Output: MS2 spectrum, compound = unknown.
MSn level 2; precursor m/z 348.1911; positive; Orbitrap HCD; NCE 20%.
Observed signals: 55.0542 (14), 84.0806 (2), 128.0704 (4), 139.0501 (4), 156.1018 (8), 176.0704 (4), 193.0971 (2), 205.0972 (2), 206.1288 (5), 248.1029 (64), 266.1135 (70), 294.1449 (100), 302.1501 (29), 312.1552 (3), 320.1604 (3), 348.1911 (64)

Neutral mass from [M+H]+: 348.1911 - 1.0073 = 347.1838 Da.
Tolerance 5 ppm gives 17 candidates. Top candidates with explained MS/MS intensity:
C18H25N3O4 -2.0 ppm, 99%
C9H27FN7O4P -2.3 ppm, 94%
C11H25N9O2S -3.9 ppm, 97%
Fragment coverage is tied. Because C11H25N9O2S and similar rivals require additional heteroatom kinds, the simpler C18H25N3O4 is chosen (-2.0 ppm; RDBE 8).
Fragment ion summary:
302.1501 C16H20N3O3+, loss of ethanol (C2H6O)
294.1449 C14H20N3O4+, loss of C4H6
266.1135 C12H16N3O4+, loss of C6H10
248.1029 C12H14N3O3+, loss of C6H12O
55.0542 C4H7+, loss of C14H19N3O4
Formula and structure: C18H25N3O4; CCOC(=O)N1CCC(NC(=O)c2ccnc(OCC3CC3)c2)CC1
